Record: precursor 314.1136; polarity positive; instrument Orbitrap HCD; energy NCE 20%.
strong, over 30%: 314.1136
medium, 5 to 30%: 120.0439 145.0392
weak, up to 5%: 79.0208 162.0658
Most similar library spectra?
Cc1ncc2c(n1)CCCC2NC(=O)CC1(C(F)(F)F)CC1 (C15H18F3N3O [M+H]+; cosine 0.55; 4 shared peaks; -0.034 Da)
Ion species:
[M+H]+
Neutral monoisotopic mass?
313.1063
Formula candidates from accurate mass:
C16H15N3O4 (+0.2 ppm), C9H21ClN5O3P (-2.3 ppm), C10H21Cl2N5O2 (-2.9 ppm); 22 CHNOPSFCl formulas within 5 ppm
What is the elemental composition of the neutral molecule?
C16H15N3O4
Classification:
Depsides and depsidones
SMILES:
NC(N)=Nc1ccc(C(=O)Oc2ccc(CC(=O)O)cc2)cc1
